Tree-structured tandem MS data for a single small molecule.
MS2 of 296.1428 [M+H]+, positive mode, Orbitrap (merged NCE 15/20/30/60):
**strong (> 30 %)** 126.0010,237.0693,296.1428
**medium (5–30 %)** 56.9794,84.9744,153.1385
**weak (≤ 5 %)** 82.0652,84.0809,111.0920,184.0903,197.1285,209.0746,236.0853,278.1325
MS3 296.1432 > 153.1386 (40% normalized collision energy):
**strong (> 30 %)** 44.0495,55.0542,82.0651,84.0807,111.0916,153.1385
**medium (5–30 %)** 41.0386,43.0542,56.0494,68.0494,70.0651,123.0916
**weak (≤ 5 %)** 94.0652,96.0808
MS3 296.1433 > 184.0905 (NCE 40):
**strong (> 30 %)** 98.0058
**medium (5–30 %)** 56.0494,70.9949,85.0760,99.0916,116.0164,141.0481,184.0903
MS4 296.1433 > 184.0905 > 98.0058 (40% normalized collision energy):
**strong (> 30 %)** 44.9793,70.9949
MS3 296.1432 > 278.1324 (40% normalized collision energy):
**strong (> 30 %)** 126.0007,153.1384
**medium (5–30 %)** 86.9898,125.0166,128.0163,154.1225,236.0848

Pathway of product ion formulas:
C14H22N3O2S+ -(C5H5NO2S)-> C9H17N2+
C14H22N3O2S+ -(H2O)-> C14H20N3OS+
1. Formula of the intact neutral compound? C14H21N3O2S
2. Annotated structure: CCCNC(=O)C1CCCN(C(=O)c2csnc2C)C1
